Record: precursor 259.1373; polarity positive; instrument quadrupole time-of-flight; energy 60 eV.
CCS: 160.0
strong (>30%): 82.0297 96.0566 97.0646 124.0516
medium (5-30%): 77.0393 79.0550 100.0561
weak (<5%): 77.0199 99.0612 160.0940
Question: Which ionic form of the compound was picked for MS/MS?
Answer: [M+H]+
Question: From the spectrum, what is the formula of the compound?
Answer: C11H16F2N4O
Question: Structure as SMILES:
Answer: Cn1nncc1CC(=O)N1CCC(C(F)F)CC1
